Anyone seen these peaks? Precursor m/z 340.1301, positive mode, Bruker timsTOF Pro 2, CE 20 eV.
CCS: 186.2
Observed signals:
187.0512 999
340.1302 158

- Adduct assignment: [M+H]+
- How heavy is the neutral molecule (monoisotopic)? 339.1219
- Candidate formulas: C18H17N3O4 (+2.7 ppm), C8H18ClF4N7O (+9.1 ppm), C14H19FN5O2P (-9.5 ppm); 61 CHNOPSFCl formulas within 10 ppm
- Provide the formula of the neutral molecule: C18H17N3O4
- Any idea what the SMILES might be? COc1ccc(NC(=O)c2nn(-c3ccccc3)cc2O)cc1OC
